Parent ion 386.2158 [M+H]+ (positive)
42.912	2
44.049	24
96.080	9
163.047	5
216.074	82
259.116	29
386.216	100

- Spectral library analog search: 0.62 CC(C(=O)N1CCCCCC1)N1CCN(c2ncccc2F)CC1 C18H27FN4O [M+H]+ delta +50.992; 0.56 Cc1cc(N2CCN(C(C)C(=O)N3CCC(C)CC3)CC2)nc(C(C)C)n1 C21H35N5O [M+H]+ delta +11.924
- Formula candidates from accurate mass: C12H28FN7O6 (0.0 ppm), C18H26F3N5O (-1.1 ppm), C15H33ClFN5OS (+1.8 ppm), C15H36ClN5S2 (-4.0 ppm), C15H27F4N5O2 (-4.1 ppm); 24 CHNOPSFCl formulas within 5 ppm
- Suggest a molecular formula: C18H26F3N5O
- What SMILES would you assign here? O=C(CN1CCC(Nc2cc(C(F)(F)F)ncn2)CC1)N1CCCCCC1
- Instrument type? Orbitrap ID-X
- Energy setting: merged NCE 20/45/60
